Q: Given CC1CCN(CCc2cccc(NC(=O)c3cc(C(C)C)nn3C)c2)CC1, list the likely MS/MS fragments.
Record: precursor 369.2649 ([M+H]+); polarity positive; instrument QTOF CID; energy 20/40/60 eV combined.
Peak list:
70.065 6
83.061 4
112.112 73
128.050 4
146.061 4
151.087 15
270.160 4
369.265 100
